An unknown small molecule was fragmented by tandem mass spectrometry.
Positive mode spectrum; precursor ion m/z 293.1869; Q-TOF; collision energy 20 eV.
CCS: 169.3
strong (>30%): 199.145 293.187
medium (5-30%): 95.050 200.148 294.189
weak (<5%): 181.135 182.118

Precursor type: [M+H]+. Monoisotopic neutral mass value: 292.1787. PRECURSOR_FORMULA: C16H25N2O3+. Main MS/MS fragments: 199.145 C10H19N2O2+, 182.118 C10H16NO2+, 95.050 C6H7O+. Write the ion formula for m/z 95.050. C6H7O+. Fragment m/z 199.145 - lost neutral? C6H6O. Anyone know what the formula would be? C16H24N2O3. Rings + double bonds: 6. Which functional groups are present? amide; piperidine. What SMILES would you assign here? NC(=O)C1CCOC1C1CCN(C(=O)C=C2CCC2)CC1.
